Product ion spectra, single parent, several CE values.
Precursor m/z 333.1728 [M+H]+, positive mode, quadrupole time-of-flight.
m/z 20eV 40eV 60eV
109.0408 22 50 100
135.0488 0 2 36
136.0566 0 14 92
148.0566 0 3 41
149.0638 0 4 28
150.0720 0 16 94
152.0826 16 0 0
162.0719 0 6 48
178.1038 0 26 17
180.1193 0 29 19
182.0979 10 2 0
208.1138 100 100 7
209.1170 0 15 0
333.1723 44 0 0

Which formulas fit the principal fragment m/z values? 208.1138 C12H15FNO+; 180.1193 C11H15FN+; 178.1038 C11H13FN+; 162.0719 C10H9FN+; 150.0720 C9H9FN+; 149.0638 C9H8FN+; 148.0566 C9H7FN+; 136.0566 C8H7FN+. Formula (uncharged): C17H21FN4O2. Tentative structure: Cc1[nH]ncc1C(=O)NC(C)c1cc(F)ccc1N1CCOCC1.
